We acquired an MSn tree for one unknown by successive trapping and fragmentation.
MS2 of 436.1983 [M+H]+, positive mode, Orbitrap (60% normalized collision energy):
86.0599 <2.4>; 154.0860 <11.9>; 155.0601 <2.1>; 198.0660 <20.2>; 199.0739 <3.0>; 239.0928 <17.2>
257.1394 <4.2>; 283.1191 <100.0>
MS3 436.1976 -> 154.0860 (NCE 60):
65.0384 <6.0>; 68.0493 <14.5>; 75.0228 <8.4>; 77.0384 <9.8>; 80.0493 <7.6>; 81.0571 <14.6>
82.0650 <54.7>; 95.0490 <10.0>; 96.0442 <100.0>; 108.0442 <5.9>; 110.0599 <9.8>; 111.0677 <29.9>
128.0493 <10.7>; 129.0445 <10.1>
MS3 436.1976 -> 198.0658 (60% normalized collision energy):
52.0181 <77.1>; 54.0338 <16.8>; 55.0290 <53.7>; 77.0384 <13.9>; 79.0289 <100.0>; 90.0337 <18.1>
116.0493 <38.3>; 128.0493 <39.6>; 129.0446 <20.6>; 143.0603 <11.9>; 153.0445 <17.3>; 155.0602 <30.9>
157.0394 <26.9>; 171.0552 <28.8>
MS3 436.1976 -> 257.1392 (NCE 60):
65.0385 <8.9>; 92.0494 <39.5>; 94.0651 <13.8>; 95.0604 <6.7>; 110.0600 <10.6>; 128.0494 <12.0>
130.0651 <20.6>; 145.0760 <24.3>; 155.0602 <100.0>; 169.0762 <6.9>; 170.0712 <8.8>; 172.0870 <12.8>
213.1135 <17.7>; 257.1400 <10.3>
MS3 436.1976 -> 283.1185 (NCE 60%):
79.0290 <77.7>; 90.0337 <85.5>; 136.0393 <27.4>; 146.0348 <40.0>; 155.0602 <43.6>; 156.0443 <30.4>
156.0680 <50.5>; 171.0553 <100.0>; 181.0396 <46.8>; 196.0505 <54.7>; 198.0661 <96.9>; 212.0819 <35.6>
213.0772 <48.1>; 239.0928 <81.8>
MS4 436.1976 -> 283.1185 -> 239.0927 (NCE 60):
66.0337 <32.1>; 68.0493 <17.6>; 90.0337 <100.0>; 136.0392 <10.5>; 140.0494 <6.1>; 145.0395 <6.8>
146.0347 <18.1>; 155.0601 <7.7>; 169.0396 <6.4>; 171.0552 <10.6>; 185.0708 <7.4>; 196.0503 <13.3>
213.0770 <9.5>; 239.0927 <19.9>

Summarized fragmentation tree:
C23H26N5O4+ -(C15H14N4O2)-> C8H12NO2+
C23H26N5O4+ -(C12H18N2O3)-> C11H8N3O+
C23H26N5O4+ -(C9H9NO3)-> C14H17N4O+
C23H26N5O4+ -(C8H11NO2)-> C15H15N4O2+ -(C2H4O)-> C13H11N4O+
Question: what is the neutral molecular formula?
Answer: C23H25N5O4
Question: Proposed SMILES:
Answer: c1(OC)cc(NC(=O)Nc2cccc(-c3ccc(N4CCOCC4)nn3)c2)cc(OC)c1
Question: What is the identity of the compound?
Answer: 3-(3,5-DIMETHOXYPHENYL)-1-{3-[6-(MORPHOLIN-4-YL)PYRIDAZIN-3-YL]PHENYL}UREA
